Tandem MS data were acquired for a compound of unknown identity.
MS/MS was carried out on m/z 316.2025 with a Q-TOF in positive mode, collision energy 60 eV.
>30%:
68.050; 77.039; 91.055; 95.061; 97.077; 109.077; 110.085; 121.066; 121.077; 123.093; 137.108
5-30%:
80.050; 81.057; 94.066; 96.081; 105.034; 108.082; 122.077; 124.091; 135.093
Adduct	[M+H]+
Fragments	121.066 C8H9O+, 109.077 C6H9N2+, 97.077 C5H9N2+, 95.061 C5H7N2+, 91.055 C7H7+
Diagnostic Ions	91.055 = benzyl/tropylium; 77.039 = phenyl
Formula	C18H25N3O2
Smiles	COC(C(=O)N(C)Cc1cn(C)nc1C(C)C)c1ccccc1
